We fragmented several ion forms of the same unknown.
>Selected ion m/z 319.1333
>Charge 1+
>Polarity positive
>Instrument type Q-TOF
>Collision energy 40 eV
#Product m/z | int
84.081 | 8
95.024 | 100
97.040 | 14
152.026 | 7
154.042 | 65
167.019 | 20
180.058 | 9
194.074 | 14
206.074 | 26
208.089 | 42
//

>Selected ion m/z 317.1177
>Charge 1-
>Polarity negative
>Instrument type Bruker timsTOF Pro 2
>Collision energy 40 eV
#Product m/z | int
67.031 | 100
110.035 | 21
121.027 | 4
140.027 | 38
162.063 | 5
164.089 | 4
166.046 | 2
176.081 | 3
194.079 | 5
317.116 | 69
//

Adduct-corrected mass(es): 318.1260 from 319.1333 as [M+H]+; 318.1250 from 317.1177 as [M-H]-.
1. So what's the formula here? C16H19ClN4O
2. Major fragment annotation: from the [M-H]- precursor, 140.027 C7H7ClN-; 110.035 C4H4N3O-; 67.031 C3H3N2-
3. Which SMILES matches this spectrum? Cc1ccc(Cl)cc1N1CCC(CNC(=O)c2cc[nH]n2)C1
4. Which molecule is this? N-{[1-(5-chloro-2-methylphenyl)pyrrolidin-3-yl]methyl}-1H-pyrazole-3-carboxamide
